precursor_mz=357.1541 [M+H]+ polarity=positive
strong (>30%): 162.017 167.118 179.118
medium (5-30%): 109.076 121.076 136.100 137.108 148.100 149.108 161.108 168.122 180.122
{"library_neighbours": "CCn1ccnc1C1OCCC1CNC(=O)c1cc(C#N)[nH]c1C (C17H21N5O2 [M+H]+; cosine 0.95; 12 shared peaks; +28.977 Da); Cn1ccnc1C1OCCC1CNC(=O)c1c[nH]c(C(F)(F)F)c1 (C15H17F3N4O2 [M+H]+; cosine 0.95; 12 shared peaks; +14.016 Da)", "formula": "C16H19F3N4O2", "fragments": "179.118 C10H15N2O+; 167.118 C9H15N2O+; 162.017 C6H3F3NO+; 161.108 C10H13N2+; 149.108 C9H13N2+; 148.100 C9H12N2+; 137.108 C8H13N2+; 109.076 C6H9N2+", "rdbe": "8", "smiles": "CCn1ccnc1C1OCCC1CNC(=O)c1c[nH]c(C(F)(F)F)c1", "instrument": "Bruker timsTOF Pro 2", "collision_energy": "40 eV", "ccs": "183.3"}
